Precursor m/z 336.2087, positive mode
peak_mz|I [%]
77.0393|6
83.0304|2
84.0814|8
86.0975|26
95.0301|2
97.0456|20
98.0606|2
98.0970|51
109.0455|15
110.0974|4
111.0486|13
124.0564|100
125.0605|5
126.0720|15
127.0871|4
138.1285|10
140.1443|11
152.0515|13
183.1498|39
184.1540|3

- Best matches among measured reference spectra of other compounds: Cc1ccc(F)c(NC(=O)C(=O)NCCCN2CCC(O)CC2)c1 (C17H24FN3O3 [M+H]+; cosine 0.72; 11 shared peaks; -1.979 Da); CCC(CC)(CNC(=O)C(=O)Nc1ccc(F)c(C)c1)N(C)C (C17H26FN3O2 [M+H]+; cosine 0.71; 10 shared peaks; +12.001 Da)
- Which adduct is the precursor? [M+H]+
- Enter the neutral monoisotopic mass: 335.2009
- Molecular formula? C18H26FN3O2
- Diagnostic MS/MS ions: 109.0455 = fluorobenzyl; 84.0814 = tetrahydropyridinium (piperidine type)
- In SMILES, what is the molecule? Cc1ccc(NC(=O)C(=O)NCC(C)CN2CCCCC2)cc1F
- Proposed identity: N-(3-fluoro-4-methylphenyl)-N'-[2-methyl-3-(piperidin-1-yl)propyl]ethanediamide
- Instrument: Bruker timsTOF Pro 2
- Energy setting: 60 eV
- CCS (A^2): 187.1
